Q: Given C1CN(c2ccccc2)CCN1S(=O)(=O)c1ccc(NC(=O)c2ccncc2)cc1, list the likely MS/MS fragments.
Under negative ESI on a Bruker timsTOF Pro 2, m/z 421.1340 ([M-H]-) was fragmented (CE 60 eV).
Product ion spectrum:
212.060(4%) / 196.064(100%) <C12H8N2O-> / 134.024(3%) / 118.029(9%) <C7H4NO-> / 117.022(9%) / 78.035(4%) <C5H4N->
